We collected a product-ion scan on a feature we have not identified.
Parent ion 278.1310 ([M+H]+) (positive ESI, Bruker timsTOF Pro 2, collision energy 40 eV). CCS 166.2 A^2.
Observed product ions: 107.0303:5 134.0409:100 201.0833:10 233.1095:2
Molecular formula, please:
C14H16FN3O2
Structure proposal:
COC1CC(C(N)=O)N(Cc2ccc(F)c(C#N)c2)C1
Title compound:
(2S,4S)-1-[(3-cyano-4-fluorophenyl)methyl]-4-methoxypyrrolidine-2-carboxamide
